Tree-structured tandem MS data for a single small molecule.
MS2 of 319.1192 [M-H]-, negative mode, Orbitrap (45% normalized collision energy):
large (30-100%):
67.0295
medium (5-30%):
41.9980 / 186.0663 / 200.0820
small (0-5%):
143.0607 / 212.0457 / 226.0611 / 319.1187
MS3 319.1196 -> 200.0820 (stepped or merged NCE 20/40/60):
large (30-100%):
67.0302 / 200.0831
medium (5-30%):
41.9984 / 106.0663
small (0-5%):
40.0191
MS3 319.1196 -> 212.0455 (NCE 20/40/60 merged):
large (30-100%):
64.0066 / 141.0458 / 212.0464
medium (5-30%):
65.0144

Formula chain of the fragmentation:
C18H15N4O2- -(C7H5NO)-> C11H10N3O-
C18H15N4O2- -(C7H9N)-> C11H6N3O2-
Predicted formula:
C18H16N4O2
Compound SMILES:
Cc1ccc(NC(=O)c2[nH]cnc2C(=O)Nc2ccccc2)cc1
